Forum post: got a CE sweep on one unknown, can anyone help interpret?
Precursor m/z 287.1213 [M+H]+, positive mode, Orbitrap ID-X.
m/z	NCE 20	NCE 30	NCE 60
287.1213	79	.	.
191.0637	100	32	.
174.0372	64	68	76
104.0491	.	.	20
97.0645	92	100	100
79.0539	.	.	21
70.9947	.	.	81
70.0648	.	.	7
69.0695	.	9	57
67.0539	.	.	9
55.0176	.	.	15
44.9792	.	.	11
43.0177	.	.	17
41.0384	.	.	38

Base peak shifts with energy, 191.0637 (C10H11N2S+) first, then 97.0645 (C6H9O+) at the top of the ramp.
FRAGMENTS	191.0637 C10H11N2S+, 174.0372 C10H8NS+, 97.0645 C6H9O+, 79.0539 C6H7+, 69.0695 C5H9+, 55.0176 C3H3O+, 43.0177 C2H3O+, 41.0384 C3H5+
FORMULA	C16H18N2OS
SMILES	CC1(C)CC1C(=O)NCc1csc(-c2ccccc2)n1
